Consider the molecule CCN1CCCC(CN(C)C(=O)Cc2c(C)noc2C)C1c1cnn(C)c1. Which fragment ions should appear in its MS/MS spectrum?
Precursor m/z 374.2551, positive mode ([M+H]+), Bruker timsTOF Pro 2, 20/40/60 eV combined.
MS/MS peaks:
Peak	m/e	intensity	assignment
1	95.061	48	C5H7N2+
2	124.113	10	C8H14N+
3	135.092	39	C8H11N2+
4	149.108	7	C9H13N2+
5	161.108	7	C10H13N2+
6	192.150	9	C11H18N3+
7	206.166	48	C12H20N3+
8	374.255	100	C20H32N5O2+
Collision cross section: 186.2
